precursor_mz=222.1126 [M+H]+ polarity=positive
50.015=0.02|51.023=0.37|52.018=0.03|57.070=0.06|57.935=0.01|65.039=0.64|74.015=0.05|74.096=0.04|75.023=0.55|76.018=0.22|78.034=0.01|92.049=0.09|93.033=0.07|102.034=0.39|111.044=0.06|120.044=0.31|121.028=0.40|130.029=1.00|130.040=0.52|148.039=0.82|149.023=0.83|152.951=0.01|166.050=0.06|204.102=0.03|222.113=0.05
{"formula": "C12H15NO3", "fragments": "149.023 C8H5O3+, 148.039 C8H6NO2+, 130.029 C8H4NO+, 121.028 C7H5O2+, 120.044 C7H6NO+, 102.034 C7H4N+, 92.049 C6H6N+, 75.023 C6H3+", "diagnostic_ions": "57.070 = butyl cation", "smiles": "O=C(NC(C)(C)C)c1ccccc1C(=O)O", "instrument": "Orbitrap ID-X, MSn scans merged into one pseudo-MS2", "collision_energy": "stepped or merged NCE 15/20/40/60"}
